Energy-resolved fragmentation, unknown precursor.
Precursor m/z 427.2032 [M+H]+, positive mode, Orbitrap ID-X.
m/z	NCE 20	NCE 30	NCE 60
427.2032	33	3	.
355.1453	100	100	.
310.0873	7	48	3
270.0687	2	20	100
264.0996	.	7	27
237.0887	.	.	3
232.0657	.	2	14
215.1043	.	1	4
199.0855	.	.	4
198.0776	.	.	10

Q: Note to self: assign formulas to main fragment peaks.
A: 355.1453 C16H19N8S+, 310.0873 C14H12N7S+, 232.0657 C10H10N5S+
Q: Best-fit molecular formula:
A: C20H26N8OS
Q: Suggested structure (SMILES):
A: CCN(Cc1cc(Nc2nc(C)cn3c(-c4cn[nH]c4)cnc23)sn1)C(C)(C)CO
